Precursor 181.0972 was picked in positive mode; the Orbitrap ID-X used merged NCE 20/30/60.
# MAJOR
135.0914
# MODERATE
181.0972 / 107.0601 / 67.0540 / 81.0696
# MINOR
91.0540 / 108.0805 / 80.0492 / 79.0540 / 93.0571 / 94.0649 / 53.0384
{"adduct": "[M+H]+", "fragments": "135.0914 C8H11N2+, 107.0601 C6H7N2+", "formula": "C9H12N2O2", "groups": "carboxylic acid; pyrazole", "smiles": "C(C(=O)O)c1n[nH]c2c1CCCC2"}
